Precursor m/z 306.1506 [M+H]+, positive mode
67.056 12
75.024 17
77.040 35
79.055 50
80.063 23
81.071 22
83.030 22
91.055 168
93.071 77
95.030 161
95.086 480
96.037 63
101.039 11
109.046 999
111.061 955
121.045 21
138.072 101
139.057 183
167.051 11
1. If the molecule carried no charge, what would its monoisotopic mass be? 305.1427
2. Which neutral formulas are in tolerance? C8H22F2N5O3P (+1.6 ppm), C17H20FNO3 (+2.0 ppm), C13H19N7S (+3.5 ppm), C15H17F2N5 (-6.2 ppm); 27 CHNOPSFCl formulas within 10 ppm
3. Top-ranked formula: C17H20FNO3
4. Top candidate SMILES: Cc1cc(C(NC(=O)CC2=CCCCC2)C(=O)O)ccc1F
5. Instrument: Bruker timsTOF Pro 2
6. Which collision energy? 60 eV
7. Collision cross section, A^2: 248.8
